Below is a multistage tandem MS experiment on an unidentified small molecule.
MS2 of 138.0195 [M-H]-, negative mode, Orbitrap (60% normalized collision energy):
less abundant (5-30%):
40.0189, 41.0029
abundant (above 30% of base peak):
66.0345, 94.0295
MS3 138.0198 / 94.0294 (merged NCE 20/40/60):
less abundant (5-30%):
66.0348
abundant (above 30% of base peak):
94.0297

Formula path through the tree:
C6H4NO3-, minus CO2 gives C5H4NO-
Molecular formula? C6H5NO3
Identify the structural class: Organoheterocyclic compounds > Pyridines and derivatives > Pyridinecarboxylic acids and derivatives
Elucidated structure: O=C(O)c1ncccc1O
Name: 3-HYDROXYPICOLINIC ACID
